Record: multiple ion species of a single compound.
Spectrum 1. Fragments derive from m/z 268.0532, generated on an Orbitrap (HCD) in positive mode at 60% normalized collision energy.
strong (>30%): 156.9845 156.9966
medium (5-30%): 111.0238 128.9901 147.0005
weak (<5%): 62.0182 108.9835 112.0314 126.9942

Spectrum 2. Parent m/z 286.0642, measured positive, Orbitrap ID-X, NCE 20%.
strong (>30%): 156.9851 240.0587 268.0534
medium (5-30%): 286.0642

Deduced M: 285.0565 from 268.0532 as [M+H-H2O]+, 285.0569 from 286.0642 as [M+H]+.
1. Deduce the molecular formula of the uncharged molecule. C13H13ClFNO3
2. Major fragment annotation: from the [M+H-H2O]+ precursor, 128.9901 C6H3ClF+, 108.9835 C6H2Cl+
3. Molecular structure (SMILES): c1c(Cl)ccc(F)c1C(=O)N1CCCC(C(=O)O)C1
